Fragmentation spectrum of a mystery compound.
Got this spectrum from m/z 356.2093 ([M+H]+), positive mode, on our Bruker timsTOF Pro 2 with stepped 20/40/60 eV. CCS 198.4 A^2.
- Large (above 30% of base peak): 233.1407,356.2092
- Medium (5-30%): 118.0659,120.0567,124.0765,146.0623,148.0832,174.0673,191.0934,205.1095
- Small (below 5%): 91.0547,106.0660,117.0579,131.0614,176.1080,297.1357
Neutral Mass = 355.2008
Precursor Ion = C19H26N5O2+
Fragments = 233.1407 C12H17N4O+, 174.0673 C9H8N3O+, 146.0623 C9H8NO+
Formula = C19H25N5O2
Rdbe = 10
Groups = amide; aniline nitrogen; pyridine; pyrrolidine
Smiles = CCc1ccc(OC2CCN(c3ccc(C(=O)NC(C)C)nn3)C2)nc1
Name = 6-{3-[(5-ethylpyridin-2-yl)oxy]pyrrolidin-1-yl}-N-(propan-2-yl)pyridazine-3-carboxamide
